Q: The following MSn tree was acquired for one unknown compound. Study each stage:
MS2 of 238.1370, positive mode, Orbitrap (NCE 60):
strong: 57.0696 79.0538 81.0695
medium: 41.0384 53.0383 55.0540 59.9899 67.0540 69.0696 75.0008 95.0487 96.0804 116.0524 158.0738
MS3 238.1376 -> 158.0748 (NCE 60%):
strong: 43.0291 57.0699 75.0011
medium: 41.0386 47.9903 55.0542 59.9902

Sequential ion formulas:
C12H20N3S+ -(C6H8)-> C6H12N3S+
Q: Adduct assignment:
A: [M+H-H2O]+
Q: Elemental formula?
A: C12H21N3OS
Q: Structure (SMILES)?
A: CC(C)(C)c1nsc(NCC2(O)CCCC2)n1
